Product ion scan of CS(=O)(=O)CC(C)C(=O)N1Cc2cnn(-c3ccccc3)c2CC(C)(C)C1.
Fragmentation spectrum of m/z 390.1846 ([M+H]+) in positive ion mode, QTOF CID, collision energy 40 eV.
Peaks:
mz & I \\
130.066 & 21 \\
144.081 & 132 \\
154.065 & 74 \\
156.069 & 82 \\
171.092 & 999 \\
199.123 & 30 \\
225.139 & 29 \\
240.150 & 23 \\
242.165 & 61 \\
Collision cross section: 186.8
